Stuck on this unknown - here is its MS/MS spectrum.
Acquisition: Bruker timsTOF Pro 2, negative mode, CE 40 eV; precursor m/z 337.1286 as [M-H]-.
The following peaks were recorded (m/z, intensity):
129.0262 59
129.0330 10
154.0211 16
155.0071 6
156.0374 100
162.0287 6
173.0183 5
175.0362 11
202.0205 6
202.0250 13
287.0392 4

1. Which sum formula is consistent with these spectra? C16H17F3N4O
2. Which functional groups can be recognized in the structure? amide; aniline nitrogen; benzene ring; pyrimidine; trifluoromethyl
3. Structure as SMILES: c1c(C)cc(C)c(NC(=O)CNc2nccc(C(F)(F)F)n2)c1C
